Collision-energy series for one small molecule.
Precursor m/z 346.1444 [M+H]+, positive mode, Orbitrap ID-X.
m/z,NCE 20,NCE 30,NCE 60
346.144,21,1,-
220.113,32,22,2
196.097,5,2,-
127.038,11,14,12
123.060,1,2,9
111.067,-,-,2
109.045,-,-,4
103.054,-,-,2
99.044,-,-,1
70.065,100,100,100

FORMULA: C19H20FNO4
SMILES: C1C(Oc2cc(C)oc(=O)c2)CCN1C(=O)CCc1ccccc1F
